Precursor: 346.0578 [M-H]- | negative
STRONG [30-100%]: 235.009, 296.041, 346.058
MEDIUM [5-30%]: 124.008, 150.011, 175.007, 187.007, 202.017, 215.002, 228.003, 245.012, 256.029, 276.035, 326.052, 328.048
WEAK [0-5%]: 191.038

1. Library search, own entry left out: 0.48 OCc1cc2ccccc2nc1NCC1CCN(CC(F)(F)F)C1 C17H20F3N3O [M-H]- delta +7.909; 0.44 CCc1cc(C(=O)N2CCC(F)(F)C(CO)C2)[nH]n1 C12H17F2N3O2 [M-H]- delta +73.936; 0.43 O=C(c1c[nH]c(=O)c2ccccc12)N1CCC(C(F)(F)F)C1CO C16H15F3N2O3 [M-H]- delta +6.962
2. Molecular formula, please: C14H13ClF3N3O2
3. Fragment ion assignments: 326.052 C14H11ClF2N3O2-; 296.041 C13H9ClF2N3O-; 276.035 C13H8ClFN3O-; 215.002 C11H4ClN2O-; 187.007 C10H4ClN2-
4. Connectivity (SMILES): Cc1nn(-c2ccc(Cl)cc2)cc1C(=O)NC(CO)C(F)(F)F
5. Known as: 1-(4-chlorophenyl)-3-methyl-N-[(2R)-1,1,1-trifluoro-3-hydroxypropan-2-yl]-1H-pyrazole-4-carboxamide
6. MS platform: Bruker timsTOF Pro 2
7. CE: 20/40/60 eV combined
8. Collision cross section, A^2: 177.0
